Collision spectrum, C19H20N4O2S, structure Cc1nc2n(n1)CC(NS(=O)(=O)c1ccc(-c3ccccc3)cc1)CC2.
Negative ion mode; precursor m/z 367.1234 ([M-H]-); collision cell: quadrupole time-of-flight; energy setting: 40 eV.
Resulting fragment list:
> 96.0573;11 (C4H6N3-)
> 149.0838;6 (C7H9N4-)
> 151.0997;2 (C7H11N4-)
> 153.0716;22 (C12H9-)
> 168.0821;85
> 169.0661;11
> 217.0330;21 (C12H9O2S-)
> 232.0439;100 (C12H10NO2S-)
> 303.1599;2
> 367.1257;31 (C19H19N4O2S-)
